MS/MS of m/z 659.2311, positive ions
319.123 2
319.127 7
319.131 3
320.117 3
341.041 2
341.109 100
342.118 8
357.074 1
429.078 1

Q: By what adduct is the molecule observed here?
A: [2M+Na]+
Q: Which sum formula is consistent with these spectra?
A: C16H18N2O5
Q: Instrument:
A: Bruker timsTOF Pro 2
Q: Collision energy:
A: 20 eV
Q: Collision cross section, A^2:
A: 224.9
